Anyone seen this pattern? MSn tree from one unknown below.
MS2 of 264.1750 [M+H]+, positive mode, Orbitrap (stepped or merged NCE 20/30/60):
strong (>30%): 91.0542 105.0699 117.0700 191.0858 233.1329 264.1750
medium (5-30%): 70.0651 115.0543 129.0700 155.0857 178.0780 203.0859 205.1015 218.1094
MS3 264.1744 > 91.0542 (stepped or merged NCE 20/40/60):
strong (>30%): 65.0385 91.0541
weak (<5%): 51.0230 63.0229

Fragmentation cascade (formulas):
C19H22N+ -(C12H15N)-> C7H7+
From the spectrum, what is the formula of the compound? C19H21N. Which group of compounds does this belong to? Benzenoids / Dibenzocycloheptenes. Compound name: nortriptyline. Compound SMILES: c1ccc2c(c1)CCc1ccccc1C2=CCCNC.
